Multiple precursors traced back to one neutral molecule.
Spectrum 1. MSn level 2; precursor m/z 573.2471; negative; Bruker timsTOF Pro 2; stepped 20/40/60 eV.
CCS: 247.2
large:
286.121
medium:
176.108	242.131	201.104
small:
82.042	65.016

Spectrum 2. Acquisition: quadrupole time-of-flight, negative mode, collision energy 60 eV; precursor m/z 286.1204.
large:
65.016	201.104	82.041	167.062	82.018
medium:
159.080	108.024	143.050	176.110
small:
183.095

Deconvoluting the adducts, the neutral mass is 287.1272 from 573.2471 as [2M-H]-, 287.1277 from 286.1204 as [M-H]-.
Which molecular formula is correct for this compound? C15H17N3O3. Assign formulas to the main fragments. from the [M-H]- precursor, 176.110 C11H14NO-, 82.041 C3H4N3-, 82.018 C3H2N2O-, 65.016 C3HN2-. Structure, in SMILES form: Cc1ccccc1C(C)CC(=O)Nc1cc(C(=O)O)n[nH]1.
